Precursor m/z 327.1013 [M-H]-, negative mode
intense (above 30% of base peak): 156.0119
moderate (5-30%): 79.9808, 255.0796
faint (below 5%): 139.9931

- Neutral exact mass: 328.1093
- Neutral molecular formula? C14H20N2O5S
- Precursor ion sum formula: C14H19N2O5S-
- Annotated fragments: 255.0796 C11H15N2O3S-; 156.0119 C6H6NO2S-; 79.9808 H2NO2S-
- Give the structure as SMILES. S(N)(=O)(=O)c1ccc(C(=O)N(CCC(=O)O)CC(C)C)cc1
- Molecule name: 3-[N-(2-methylpropyl)-1-(4-sulfamoylphenyl)formamido]propanoic acid
- MS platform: Bruker timsTOF Pro 2
- CE: 40 eV
- CCS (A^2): 170.2
